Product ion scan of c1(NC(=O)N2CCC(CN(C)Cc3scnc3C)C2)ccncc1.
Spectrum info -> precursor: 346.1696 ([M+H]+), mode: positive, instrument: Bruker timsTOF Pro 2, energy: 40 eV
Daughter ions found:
LOW ABUNDANCE, up to 5%: 85.011. LESS ABUNDANT, 5 to 30%: 84.081 / 115.124 / 125.108 / 226.138. ABUNDANT, over 30%: 112.022 / 121.041.
Collision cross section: 179.7
